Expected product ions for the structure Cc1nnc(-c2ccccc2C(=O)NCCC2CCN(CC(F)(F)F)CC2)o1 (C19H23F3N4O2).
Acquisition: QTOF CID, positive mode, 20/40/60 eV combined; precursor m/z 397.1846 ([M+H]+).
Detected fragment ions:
187.0513 (100)[C10H7N2O2+] 397.1867 (97)[C19H24F3N4O2+] 130.0297 (16)
194.1160 (14)[C9H15F3N+] 105.0340 (11)[C7H5O+] 90.0343 (10)[C6H4N+]
146.0246 (7) 160.0404 (5) 190.0852 (3)
